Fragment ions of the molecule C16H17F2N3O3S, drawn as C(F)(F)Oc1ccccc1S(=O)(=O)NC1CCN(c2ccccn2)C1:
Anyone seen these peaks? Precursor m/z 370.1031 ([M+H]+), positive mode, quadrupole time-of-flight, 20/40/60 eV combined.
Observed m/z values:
mass/charge: 370.104; 147.092; 119.061; 107.061; 78.034; 132.068; 145.076; 131.061
I(rel): 100; 37; 23; 19; 16; 13; 11; 7
ann: C16H18F2N3O3S+; C9H11N2+; C7H7N2+; C6H7N2+; C5H4N+; C8H8N2+; C9H9N2+; C8H7N2+
CCS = 175.1
